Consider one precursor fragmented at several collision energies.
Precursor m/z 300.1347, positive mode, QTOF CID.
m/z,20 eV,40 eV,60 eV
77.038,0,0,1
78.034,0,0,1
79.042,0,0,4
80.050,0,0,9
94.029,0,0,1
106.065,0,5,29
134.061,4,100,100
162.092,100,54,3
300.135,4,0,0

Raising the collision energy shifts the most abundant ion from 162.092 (C10H12NO+) to 134.061 (C8H8NO+).
Q: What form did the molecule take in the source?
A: [M+H]+
Q: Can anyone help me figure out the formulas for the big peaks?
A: 162.092 C10H12NO+; 134.061 C8H8NO+; 106.065 C7H8N+
Q: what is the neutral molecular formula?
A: C16H17N3O3
Q: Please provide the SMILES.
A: C1COC(c2ccncc2)C(NC(=O)c2cncc(O)c2)C1
